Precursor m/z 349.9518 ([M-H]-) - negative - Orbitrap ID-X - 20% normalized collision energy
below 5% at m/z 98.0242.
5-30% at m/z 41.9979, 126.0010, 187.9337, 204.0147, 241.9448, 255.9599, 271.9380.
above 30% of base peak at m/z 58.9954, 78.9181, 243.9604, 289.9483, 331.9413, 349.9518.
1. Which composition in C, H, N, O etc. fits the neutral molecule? C11H14BrNO3S2
2. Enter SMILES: S1CCSCC(O)(CNC(=O)c2ccc(Br)o2)C1
